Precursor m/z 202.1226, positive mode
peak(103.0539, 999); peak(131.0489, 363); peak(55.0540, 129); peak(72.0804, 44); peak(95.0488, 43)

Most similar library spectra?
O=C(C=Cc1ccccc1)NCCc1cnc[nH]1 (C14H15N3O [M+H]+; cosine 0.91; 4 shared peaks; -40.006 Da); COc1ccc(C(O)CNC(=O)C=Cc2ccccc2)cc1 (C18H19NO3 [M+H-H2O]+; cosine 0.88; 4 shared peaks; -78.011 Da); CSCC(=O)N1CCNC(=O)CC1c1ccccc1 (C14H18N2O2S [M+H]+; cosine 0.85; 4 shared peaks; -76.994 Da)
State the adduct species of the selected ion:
[M+H]+
Suggest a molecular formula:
C13H15NO
Can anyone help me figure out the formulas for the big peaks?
131.0489 C9H7O+; 103.0539 C8H7+; 95.0488 C6H7O+; 72.0804 C4H10N+; 55.0540 C4H7+
Compound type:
Cinnamic acids and derivatives
Origin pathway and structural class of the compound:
Alkaloids > Lysine alkaloids
Structure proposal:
C(=CC(=O)N1CCCC1)c1ccccc1
State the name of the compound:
1-Cinnamoylpyrrolidine
Instrument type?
Orbitrap ID-X
Energy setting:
NCE 60
